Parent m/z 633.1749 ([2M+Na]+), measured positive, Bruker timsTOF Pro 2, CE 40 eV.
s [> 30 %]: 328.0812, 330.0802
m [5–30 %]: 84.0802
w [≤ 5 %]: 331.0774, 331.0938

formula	C15H16ClN3O2
precursor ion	C30H32Cl2N6NaO4+
smiles	O=C(Cc1cccc(Cl)c1)N1CCCCC1c1ncon1
name	2-(3-chlorophenyl)-1-[2-(1,2,4-oxadiazol-3-yl)piperidin-1-yl]ethan-1-one
